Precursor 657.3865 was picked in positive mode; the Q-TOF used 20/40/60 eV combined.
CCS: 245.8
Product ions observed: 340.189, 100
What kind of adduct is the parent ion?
[2M+Na]+
Identify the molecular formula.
C19H27NO3
